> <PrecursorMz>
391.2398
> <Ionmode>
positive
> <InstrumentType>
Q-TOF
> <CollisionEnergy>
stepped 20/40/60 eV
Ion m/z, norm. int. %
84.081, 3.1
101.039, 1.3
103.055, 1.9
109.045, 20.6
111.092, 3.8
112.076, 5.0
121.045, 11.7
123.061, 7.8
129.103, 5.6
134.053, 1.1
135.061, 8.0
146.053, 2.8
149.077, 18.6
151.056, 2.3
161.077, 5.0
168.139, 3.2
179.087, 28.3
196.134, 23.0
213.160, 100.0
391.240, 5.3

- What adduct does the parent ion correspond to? [M+H]+
- Which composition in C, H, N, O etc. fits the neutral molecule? C22H31FN2O3
- Identify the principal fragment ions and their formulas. 213.160 C11H21N2O2+; 179.087 C11H12FO+; 109.045 C7H6F+
- Which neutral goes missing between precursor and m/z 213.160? C11H11FO
- Inferred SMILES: CC(C)(C)C(=O)N1CCCC(C(=O)NC2(c3ccc(F)cc3)CCOCC2)C1
